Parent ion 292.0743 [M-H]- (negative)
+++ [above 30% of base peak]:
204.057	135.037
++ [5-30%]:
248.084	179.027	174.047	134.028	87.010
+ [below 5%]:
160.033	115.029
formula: C13H12FN3O4
fragments: 248.084 C12H11FN3O2-; 174.047 C9H5FN3-; 135.037 C7H4FN2-; 87.010 C3H3O3-
name: 4-(6-fluoro-1H-1,3-benzodiazole-4-carbonyl)morpholine-2-carboxylic acid
smiles: O=C(O)C1CN(C(=O)c2cc(F)cc3[nH]cnc23)CCO1
instrument: Bruker timsTOF Pro 2
collision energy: 40 eV
ccs: 159.6
